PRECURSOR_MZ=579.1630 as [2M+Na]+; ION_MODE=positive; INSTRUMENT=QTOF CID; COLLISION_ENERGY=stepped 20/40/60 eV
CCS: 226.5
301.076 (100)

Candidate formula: C14H12F2N2O2.
